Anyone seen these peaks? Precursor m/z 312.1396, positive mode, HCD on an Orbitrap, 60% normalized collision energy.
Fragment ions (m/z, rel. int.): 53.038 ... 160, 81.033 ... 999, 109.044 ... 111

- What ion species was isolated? [M+H]+
- So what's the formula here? C19H18FNO2
- Can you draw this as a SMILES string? Fc1ccccc1COc1cccc(CNCc2ccco2)c1
